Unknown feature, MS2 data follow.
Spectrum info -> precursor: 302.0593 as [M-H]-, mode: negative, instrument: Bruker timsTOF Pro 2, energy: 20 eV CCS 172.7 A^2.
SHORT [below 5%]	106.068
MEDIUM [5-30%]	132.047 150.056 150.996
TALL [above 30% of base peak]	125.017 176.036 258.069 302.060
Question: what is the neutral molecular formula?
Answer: C16H14ClNO3
Question: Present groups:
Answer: carboxylic acid; amide; benzene ring; aryl chloride
Question: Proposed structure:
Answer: Cc1ccc(C(=O)O)cc1NC(=O)Cc1cccc(Cl)c1
